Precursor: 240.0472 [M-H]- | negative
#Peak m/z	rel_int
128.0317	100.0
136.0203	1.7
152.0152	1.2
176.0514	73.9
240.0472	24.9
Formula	C11H9F2NO3
Smiles	O=C(Nc1c(F)cccc1F)C1(C(=O)O)CC1
Instrument	Orbitrap ID-X
Collision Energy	20% (normalized)
